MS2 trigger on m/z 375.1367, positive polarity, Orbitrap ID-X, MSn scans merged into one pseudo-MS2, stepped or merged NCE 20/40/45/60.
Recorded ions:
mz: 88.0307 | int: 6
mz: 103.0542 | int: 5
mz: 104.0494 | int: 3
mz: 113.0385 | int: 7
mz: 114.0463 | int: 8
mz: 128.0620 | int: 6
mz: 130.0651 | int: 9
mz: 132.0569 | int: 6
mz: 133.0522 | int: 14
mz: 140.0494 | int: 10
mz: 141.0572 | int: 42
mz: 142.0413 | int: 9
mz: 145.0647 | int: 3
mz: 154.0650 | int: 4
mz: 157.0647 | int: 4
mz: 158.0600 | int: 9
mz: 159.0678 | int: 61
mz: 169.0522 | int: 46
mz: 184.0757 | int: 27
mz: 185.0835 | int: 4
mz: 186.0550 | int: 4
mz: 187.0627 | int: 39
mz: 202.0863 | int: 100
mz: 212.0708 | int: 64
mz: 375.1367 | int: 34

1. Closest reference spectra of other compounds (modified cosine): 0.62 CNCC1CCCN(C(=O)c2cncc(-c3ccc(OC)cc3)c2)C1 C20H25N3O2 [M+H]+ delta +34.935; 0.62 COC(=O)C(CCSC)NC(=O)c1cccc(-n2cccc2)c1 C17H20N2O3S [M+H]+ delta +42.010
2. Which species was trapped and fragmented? [M+H]+
3. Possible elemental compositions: C19H22N2O4S (-1.6 ppm), C10H24FN6O4PS (-1.9 ppm), C10H21F6N4O2P (-3.2 ppm), C11H22Cl2F2N8 (-4.9 ppm), C17H21F3N2O2S (+4.9 ppm); 61 CHNOPSFCl formulas within 5 ppm
4. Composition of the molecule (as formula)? C19H22N2O4S
5. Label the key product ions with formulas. 212.0708 C13H10NO2+; 184.0757 C12H10NO+; 159.0678 C10H9NO+; 158.0600 C10H8NO+; 154.0650 C11H8N+; 140.0494 C10H6N+; 133.0522 C8H7NO+; 88.0307 C7H4+
6. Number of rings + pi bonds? 10
7. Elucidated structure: COc1ccc(-c2cncc(C(=O)NCC3CCS(=O)(=O)CC3)c2)cc1
